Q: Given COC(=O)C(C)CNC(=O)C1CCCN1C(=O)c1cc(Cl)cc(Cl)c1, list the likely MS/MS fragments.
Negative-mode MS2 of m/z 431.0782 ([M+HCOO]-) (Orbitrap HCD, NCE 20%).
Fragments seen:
High: 44.9981 [CHO2-]; 385.0729 [C17H19Cl2N2O4-]
Mid: 285.0205 [C12H11Cl2N2O2-]; 239.1039 [C11H15N2O4-]; 139.0516 [C6H7N2O2-]; 144.9620 [C6H3Cl2-]; 206.0380 [C11H9ClNO-]; 242.0147 [C11H10Cl2NO-]
Low: 207.0778 [C10H11N2O3-]; 85.0296 [C4H5O2-]; 267.0104 [C12H9Cl2N2O-]
